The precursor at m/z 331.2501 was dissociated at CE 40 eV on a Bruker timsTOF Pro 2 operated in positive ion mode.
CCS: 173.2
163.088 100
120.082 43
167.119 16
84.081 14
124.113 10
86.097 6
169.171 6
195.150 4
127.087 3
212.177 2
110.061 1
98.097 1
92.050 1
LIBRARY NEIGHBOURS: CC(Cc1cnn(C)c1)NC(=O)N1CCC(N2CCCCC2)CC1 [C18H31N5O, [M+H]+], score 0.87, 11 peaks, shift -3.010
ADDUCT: [M+H]+
NEUTRAL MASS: 330.2420
CANDIDATE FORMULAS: C19H30N4O (+2.6 ppm), C9H28F2N10O (+3.8 ppm), C12H27FN10 (+7.3 ppm); 10 CHNOPSFCl formulas within 10 ppm
FORMULA: C19H30N4O
FRAGMENTS: 167.119 C9H15N2O+, 163.088 C9H11N2O+, 120.082 C8H10N+
SMILES: Cc1ccncc1C(C)NC(=O)N1CCC(N2CCCCC2)CC1
NAME: N-[1-(4-methylpyridin-3-yl)ethyl]-[1,4'-bipiperidine]-1'-carboxamide
